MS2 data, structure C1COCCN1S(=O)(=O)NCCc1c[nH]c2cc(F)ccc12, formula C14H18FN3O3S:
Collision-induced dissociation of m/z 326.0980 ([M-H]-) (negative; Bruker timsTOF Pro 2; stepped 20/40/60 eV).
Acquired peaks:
63.962[3] [O2S-]
64.971[13] [HO2S-]
77.966[34] [NO2S-]
78.974[20] [HNO2S-]
79.982[7] [H2NO2S-]
91.982[38] [CH2NO2S-]
135.023[5] [C3H7N2O2S-]
148.058[2] [C9H7FN-]
165.034[100]
175.068[26] [C10H8FN2-]
239.030[40] [C10H8FN2O2S-]
326.097[8] [C14H17FN3O3S-]
Ion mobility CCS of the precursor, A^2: 164.8
